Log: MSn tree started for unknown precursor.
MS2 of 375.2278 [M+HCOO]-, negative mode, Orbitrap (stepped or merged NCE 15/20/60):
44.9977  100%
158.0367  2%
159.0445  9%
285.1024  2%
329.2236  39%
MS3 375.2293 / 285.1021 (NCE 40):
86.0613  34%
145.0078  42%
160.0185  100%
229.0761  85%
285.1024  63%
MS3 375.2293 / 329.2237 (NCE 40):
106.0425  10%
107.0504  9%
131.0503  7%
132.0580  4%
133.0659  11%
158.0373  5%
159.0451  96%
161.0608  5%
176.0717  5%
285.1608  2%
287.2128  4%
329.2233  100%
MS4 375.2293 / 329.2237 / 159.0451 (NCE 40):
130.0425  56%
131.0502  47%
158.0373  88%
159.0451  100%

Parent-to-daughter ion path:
C21H31N2O4-, minus CH2O2 gives C20H29N2O2-, minus C10H22N2 gives C10H7O2-
Q: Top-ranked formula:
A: C20H30N2O2
Q: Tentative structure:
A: CCN(CC)CC1CCN(C(=O)C2CC2c2cccc(O)c2)CC1
